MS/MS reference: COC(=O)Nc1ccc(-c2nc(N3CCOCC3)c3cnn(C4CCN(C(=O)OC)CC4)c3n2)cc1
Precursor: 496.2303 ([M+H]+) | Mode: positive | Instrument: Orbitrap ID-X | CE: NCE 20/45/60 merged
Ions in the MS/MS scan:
67.0539 47
70.0648 483
82.0648 113
110.0597 65
142.0861 437
211.0612 46
279.0993 71
323.1255 999
355.1516 377
432.1786 97
464.2047 154
496.2302 456
